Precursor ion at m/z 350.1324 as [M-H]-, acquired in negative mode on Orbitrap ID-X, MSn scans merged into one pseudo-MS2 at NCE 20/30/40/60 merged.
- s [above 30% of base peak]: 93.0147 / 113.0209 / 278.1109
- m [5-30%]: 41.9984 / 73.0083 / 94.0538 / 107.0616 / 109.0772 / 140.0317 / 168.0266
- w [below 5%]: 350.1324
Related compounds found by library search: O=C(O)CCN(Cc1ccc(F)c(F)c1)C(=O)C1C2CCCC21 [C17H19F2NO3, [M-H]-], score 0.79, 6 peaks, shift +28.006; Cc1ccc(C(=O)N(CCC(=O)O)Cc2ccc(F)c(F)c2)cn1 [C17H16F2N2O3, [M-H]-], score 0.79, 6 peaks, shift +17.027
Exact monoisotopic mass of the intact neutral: 351.1394
Top-ranked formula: C17H19F2N3O3
Looking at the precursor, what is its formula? C17H18F2N3O3-
Any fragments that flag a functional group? 41.9984 = cyanate
Output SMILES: Cc1nn(C)c(C)c1C(=O)N(CCC(=O)O)Cc1ccc(F)c(F)c1
